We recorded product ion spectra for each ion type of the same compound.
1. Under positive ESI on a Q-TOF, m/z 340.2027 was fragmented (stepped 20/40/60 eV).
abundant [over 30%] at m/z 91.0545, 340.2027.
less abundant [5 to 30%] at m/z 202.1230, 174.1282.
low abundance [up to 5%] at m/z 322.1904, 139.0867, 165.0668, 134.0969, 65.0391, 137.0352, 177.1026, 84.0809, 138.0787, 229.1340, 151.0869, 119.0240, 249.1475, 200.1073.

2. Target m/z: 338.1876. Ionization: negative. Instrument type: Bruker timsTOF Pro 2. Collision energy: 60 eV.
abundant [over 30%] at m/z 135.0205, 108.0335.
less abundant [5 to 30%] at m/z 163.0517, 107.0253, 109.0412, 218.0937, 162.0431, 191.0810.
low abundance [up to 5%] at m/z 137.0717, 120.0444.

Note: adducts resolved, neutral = 339.1954 from 340.2027 as [M+H]+, 339.1949 from 338.1876 as [M-H]-.
Question: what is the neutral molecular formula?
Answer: C20H25N3O2
Question: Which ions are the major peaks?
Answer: from the [M+H]+ precursor, 322.1904 C20H24N3O+, 202.1230 C13H16NO+, 174.1282 C12H16N+, 139.0867 C7H11N2O+, 91.0545 C7H7+
Question: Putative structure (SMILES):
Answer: CCn1cc(NC(=O)C2CCCN(Cc3ccccc3)C2)ccc1=O
